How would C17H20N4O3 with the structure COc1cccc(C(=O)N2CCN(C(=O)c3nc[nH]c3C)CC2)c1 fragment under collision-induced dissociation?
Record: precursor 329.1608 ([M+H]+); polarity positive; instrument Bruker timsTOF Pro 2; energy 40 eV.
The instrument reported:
* 77.0391 , 12 C6H5+
* 92.0261 , 5 C4H2N3+
* 107.0495 , 33 C7H7O+
* 109.0399 , 43 C5H5N2O+
* 135.0444 , 100 C8H7O2+
* 178.0864 , 2 C10H12NO2+
* 221.1286 , 2 C12H17N2O2+
Ion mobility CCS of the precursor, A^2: 179.8
